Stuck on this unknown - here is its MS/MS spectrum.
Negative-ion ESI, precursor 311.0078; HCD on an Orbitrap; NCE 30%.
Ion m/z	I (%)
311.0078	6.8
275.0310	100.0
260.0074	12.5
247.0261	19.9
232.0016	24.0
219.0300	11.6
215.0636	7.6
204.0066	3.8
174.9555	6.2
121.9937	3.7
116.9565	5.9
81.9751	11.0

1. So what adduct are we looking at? [M-H]-
2. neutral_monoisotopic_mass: 312.0158
3. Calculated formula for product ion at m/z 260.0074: C12H8N2OS2-
4. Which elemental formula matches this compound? C13H13ClN2OS2
5. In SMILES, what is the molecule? c1(C)scc(C(=O)NN=Cc2ccc(Cl)s2)c1CC
